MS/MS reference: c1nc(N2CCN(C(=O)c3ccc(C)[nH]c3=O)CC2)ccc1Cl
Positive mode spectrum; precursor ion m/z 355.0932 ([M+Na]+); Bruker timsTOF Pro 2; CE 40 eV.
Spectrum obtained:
m/z 80.0466 4 <C3H7NNa+> | 83.0759 4 | 97.0724 7 | 97.0763 6 <C5H9N2+> | 99.0918 5 | 106.0643 5 | 125.0066 15 | 135.0921 100 <C8H11N2+> | 136.0910 7 | 147.0906 6 <C9H11N2+> | 155.0117 5 | 158.0220 61 <C7H5NNaO2+> | 170.0326 5 | 172.0222 4 | 175.0369 5 | 184.0430 11 | 200.0228 4 | 205.0716 4.
